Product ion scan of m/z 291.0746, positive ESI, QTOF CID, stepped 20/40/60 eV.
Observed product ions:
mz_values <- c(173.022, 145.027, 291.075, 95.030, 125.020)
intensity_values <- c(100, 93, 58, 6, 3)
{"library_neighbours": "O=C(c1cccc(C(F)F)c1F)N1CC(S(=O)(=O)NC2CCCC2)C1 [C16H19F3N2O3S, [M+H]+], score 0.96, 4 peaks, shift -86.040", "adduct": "[M+H]+", "formula": "C15H9F3N2O", "rdbe": "11", "smiles": "C(=O)(Nc1cccc(C#N)c1)c1ccc(C(F)(F)F)cc1"}
